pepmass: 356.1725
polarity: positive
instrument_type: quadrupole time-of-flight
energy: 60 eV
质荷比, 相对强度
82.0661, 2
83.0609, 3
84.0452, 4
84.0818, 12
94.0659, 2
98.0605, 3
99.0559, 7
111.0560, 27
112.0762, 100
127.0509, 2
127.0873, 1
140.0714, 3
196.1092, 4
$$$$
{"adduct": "[M+H]+", "candidate_formulas": "C18H21N5O3 (+2.2 ppm), C10H26ClN9OS (-4.9 ppm), C14H27ClFN3O4 (-6.2 ppm), C12H26ClN5O5 (+8.4 ppm), C11H26N5O6P (+8.9 ppm); 46 CHNOPSFCl formulas within 10 ppm", "formula": "C18H21N5O3", "smiles": "Cc1nnc(C2CN(Cc3nc(Cc4ccccc4)no3)CC(C)O2)o1"}
